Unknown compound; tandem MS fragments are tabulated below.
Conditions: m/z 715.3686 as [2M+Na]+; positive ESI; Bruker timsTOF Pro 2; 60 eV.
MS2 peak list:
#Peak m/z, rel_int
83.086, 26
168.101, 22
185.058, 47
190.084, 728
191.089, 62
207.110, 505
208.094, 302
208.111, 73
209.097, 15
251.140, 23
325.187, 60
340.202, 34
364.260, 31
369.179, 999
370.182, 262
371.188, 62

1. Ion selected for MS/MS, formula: C38H52N4NaO8+
2. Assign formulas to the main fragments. 369.179 C19H26N2NaO4+; 208.094 C9H15NNaO3+; 207.110 C9H16N2NaO2+; 190.084 C9H13NNaO2+; 185.058 C10H10NaO2+
3. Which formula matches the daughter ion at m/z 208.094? C9H15NNaO3+
4. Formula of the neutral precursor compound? C19H26N2O4
5. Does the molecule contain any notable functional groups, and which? carboxylic acid; amide; lactam; benzene ring
6. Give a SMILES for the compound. C1(=O)CCCCCCN1CC(=O)NC(C(=O)O)c1ccc(C)c(C)c1
